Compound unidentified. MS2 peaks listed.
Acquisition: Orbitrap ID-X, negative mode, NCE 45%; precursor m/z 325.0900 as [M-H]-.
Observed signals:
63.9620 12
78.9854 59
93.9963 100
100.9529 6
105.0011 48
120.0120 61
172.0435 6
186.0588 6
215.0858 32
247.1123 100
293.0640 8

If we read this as [M-H]-, the neutral should be 325.0900 + 1.0073 = 326.0973 Da.
36 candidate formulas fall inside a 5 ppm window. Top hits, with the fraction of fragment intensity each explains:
C9H16F2N6O3S 0.0 ppm, 99%
C11H22N2O5S2 +0.8 ppm, 100%
C10H20FN4O3PS -1.5 ppm, 99%
C13H19N4O2PS +2.0 ppm, 99%
C11H20ClFN4O2S -2.1 ppm, 99%
Consensus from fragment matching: C11H22N2O5S2 (+0.8 ppm error, RDBE 2).
Peak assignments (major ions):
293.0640 C10H17N2O4S2-, loss of methanol (CH4O)
247.1123 C10H19N2O3S-, loss of CH2O2S
215.0858 C9H15N2O2S-, loss of C2H6O3S
186.0588 C8H12NO2S-, loss of C3H9NO3S
120.0120 C3H6NO2S-, loss of C8H15NO3S
105.0011 C3H5O2S-, loss of C8H16N2O3S
93.9963 CH4NO2S-, loss of C10H17NO3S
78.9854 CH3O2S-, loss of C10H18N2O3S
63.9620 O2S-, loss of C11H21N2O3S
We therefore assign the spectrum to COC1(CNS(=O)(=O)C2CC2)CCN(S(C)(=O)=O)CC1, a compound of formula C11H22N2O5S2.
